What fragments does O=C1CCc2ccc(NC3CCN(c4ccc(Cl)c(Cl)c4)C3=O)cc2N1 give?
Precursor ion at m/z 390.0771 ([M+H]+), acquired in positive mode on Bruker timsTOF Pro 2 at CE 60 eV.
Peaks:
m/z: 106.0655 Int.: 36
m/z: 108.0686 Int.: 10
m/z: 111.0000 Int.: 5
m/z: 116.0499 Int.: 4
m/z: 118.0653 Int.: 5
m/z: 121.0763 Int.: 8
m/z: 133.0765 Int.: 36
m/z: 134.0840 Int.: 40
m/z: 138.0110 Int.: 5
m/z: 139.0182 Int.: 11
m/z: 143.0612 Int.: 20
m/z: 144.9608 Int.: 7
m/z: 145.9694 Int.: 4
m/z: 146.0608 Int.: 4
m/z: 147.0590 Int.: 7
m/z: 147.0920 Int.: 5
m/z: 161.0713 Int.: 100
m/z: 171.9719 Int.: 8
m/z: 173.9876 Int.: 45
m/z: 189.1029 Int.: 22
CCS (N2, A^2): 200.8
